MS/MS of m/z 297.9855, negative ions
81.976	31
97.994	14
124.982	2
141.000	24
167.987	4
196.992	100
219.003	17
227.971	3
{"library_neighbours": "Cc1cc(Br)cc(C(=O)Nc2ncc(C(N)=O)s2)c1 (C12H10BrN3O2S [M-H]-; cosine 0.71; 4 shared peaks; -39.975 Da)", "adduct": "[M-H]-", "candidate_formulas": "C11H7ClFN3O2S (-1.3 ppm), C13H6N3O2PS (+3.2 ppm), C7H10Cl2F3NO4 (-3.8 ppm), C10H5NO10 (+4.8 ppm), C15H4F2NO2P (-6.7 ppm); 53 CHNOPSFCl formulas within 10 ppm", "formula": "C11H7ClFN3O2S", "smiles": "NC(=O)c1cnc(NC(=O)c2ccc(F)cc2Cl)s1", "instrument": "Bruker timsTOF Pro 2", "collision_energy": "40 eV", "ccs": "161.1"}
